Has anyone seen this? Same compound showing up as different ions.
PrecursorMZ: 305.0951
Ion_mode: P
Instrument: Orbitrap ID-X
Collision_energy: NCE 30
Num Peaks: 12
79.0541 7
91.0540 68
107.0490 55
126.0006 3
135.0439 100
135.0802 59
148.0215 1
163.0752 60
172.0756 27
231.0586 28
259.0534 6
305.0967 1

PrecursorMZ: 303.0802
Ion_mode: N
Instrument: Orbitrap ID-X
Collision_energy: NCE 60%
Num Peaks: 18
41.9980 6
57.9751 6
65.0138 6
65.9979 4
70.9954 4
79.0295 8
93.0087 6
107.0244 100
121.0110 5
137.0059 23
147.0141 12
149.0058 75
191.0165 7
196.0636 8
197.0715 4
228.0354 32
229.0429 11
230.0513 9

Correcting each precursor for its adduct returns 304.0878 from 305.0951 as [M+H]+, 304.0875 from 303.0802 as [M-H]-.
- Formula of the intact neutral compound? C15H16N2O3S
- Top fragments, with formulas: from the [M+H]+ precursor, 163.0752 C10H11O2+; 135.0802 C9H11O+; 135.0439 C8H7O2+; 107.0490 C7H7O+; 91.0540 C7H7+
- Annotated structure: CCOC(=O)C(Sc1nc(=O)cc(C)[nH]1)c1ccccc1
- Common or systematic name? ETHYL 2-[(4-HYDROXY-6-METHYLPYRIMIDIN-2-YL)SULFANYL]-2-PHENYLACETATE
